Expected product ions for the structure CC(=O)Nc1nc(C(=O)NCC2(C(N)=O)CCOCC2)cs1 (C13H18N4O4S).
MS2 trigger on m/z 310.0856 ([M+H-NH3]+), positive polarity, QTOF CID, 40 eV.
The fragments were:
+ [below 5%]: [99.002 [C3H3N2S+] 128.994 171.002 171.006]
++ [5-30%]: [97.065 [C6H9O+]]
+++ [above 30% of base peak]: [169.008 [C6H5N2O2S+] 126.997 [C4H3N2OS+]]
Ion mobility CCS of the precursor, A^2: 169.4
